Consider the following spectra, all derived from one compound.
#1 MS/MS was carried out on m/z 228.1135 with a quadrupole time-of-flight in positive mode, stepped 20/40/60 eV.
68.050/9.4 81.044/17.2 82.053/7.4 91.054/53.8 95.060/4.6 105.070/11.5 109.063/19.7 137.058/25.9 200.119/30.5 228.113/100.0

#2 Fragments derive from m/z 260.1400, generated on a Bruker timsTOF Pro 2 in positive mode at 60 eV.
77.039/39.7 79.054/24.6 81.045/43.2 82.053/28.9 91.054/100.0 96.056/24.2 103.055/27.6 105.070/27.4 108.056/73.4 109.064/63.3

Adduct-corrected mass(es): 259.1324 from 228.1135 as [M+H-CH3OH]+, 259.1327 from 260.1400 as [M+H]+.
{"formula": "C14H17N3O2", "fragments": "from the [M+H]+ precursor, 108.056 C5H6N3+; 91.054 C7H7+; 82.053 C4H6N2+; 81.045 C4H5N2+; 77.039 C6H5+", "smiles": "COCC(=O)Nc1cc(CCc2ccccc2)n[nH]1"}
